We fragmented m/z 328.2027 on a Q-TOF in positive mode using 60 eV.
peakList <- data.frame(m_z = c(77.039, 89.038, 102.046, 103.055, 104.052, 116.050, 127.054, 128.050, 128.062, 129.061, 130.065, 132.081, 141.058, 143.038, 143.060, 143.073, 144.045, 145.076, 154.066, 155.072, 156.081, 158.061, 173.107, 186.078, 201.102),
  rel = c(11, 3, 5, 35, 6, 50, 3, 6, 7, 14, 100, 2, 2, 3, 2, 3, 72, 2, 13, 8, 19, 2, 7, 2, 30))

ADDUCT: [M+H]+
CANDIDATE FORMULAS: C19H25N3O2 (+2.3 ppm), C9H26FN9OS (-3.3 ppm), C13H30ClN3O4 (+9.0 ppm), C17H24F3N3 (+9.8 ppm); 27 CHNOPSFCl formulas within 10 ppm
FORMULA: C19H25N3O2
FRAGMENTS: 201.102 C12H13N2O+; 156.081 C11H10N+; 144.045 C9H6NO+; 130.065 C9H8N+; 116.050 C8H6N+
SMILES: NCCCn1ccc2cc(C(=O)N3CCOCC34CCC4)ccc21
